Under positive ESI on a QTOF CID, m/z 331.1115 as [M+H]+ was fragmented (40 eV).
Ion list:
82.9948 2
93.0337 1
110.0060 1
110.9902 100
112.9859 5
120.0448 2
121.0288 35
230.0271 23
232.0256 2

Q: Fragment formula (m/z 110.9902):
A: C5H3OS+
Q: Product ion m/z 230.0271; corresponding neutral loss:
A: C5H11NO
Q: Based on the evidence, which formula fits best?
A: C17H18N2O3S
Q: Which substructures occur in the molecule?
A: amide, benzene ring, thiophene
Q: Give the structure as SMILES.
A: O=C(Nc1ccc(C(=O)NC2CCOCC2)cc1)c1ccsc1
